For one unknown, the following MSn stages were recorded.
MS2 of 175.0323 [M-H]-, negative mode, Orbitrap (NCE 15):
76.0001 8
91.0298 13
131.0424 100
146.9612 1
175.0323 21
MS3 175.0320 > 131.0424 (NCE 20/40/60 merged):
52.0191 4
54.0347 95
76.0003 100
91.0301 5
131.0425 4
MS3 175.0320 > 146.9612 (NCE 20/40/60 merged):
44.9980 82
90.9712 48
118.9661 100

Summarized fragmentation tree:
C6H5F2N2O2- -(CO2)-> C5H5F2N2-
- Molecular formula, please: C6H6F2N2O2
- Which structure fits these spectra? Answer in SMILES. Cn1cc(C(=O)O)c(C(F)F)n1
- Proposed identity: 3-(DIFLUOROMETHYL)-1-METHYL-1H-PYRAZOLE-4-CARBOXYLIC ACID
